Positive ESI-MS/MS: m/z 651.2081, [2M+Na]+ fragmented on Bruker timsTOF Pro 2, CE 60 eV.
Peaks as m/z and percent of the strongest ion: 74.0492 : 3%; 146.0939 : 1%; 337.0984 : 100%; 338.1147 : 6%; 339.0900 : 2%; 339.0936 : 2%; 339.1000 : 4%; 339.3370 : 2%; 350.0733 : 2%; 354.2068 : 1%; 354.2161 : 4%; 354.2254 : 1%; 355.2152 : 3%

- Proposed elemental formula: C17H18N2O2S
- What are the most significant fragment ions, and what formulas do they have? 337.0984 C17H18N2NaO2S+
- Predicted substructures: amide, lactam, thioether, benzene ring, piperidine, pyrrolidine
- Please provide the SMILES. O=C1CCC2(C(=O)N3CC4CCC3C4)Sc3ccccc3N12
- Assigned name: 6-{2-azabicyclo[2.2.1]heptane-2-carbonyl}-7-thia-2-azatricyclo[6.4.0.0,2,6]dodeca-1(12),8,10-trien-3-one
